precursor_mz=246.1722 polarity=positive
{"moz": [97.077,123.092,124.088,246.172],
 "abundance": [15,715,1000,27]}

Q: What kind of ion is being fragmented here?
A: [M+H]+
Q: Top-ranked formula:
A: C13H19N5
Q: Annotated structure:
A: c1(C(C)Nc2nc(C)cnc2C)cnn(C)c1C
Q: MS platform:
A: Bruker timsTOF Pro 2
Q: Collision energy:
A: 20 eV
Q: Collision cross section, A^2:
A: 164.3
